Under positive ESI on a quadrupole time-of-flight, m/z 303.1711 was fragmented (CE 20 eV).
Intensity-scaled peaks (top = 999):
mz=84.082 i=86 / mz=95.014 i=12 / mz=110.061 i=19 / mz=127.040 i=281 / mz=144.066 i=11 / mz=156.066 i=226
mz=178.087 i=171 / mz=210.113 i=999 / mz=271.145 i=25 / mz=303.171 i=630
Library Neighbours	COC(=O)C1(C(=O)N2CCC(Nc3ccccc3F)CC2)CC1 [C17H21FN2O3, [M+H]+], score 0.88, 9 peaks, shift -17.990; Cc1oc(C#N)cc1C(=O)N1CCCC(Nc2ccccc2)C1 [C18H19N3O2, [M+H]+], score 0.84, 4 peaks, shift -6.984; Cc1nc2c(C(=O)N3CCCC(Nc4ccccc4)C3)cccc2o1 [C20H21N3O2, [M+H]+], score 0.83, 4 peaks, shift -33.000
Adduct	[M+H]+
Neutral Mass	302.1630
Candidate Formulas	C12H25F3N2OS (-0.5 ppm), C17H22N2O3 (+2.6 ppm), C15H27O4P (-2.9 ppm), C17H22F4 (-6.4 ppm), C17H25ClF2 (+8.4 ppm); 21 CHNOPSFCl formulas within 10 ppm
Formula	C17H22N2O3
Fragments	210.113 C11H16NO3+, 178.087 C10H12NO2+, 156.066 C7H10NO3+, 127.040 C6H7O3+, 84.082 C5H10N+
Diagnostic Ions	84.082 = tetrahydropyridinium (piperidine type)
Rdbe	8
Smiles	COC(=O)C1(C(=O)N2CCCC(Nc3ccccc3)C2)CC1
